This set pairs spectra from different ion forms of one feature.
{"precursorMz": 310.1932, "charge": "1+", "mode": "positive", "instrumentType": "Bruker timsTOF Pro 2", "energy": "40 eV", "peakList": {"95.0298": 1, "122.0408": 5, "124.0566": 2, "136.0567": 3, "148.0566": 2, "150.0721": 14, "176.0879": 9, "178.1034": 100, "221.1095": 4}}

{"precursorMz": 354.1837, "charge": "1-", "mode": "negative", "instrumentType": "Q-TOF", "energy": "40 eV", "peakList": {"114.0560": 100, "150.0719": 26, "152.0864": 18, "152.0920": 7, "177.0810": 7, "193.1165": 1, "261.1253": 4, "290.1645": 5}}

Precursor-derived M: 309.1859 from 310.1932 as [M+H]+; 309.1855 from 354.1837 as [M+HCOO]-.
FORMULA: C16H24FN3O2
FRAGMENTS: from the [M+H]+ precursor, 221.1095 C12H14FN2O+, 178.1034 C11H13FN+, 176.0879 C11H11FN+, 150.0721 C9H9FN+, 122.0408 C7H5FN+
SMILES: CCC(CO)NC(=O)NC1CCCN(c2cccc(F)c2)C1
